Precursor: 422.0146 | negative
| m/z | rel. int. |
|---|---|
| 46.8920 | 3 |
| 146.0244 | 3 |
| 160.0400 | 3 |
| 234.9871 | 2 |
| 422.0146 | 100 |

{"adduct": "[M-H]-", "neutral_mass": "423.0219", "formula": "C20H14BrN3O3", "precursor_ion": "C20H13BrN3O3-", "rdbe": "15", "smiles": "O=C(CN1C(=O)c2ccccc2C1=O)Nc1cc(C)nc2ccc(Br)cc12", "instrument": "Orbitrap ID-X", "collision_energy": "NCE 20%"}
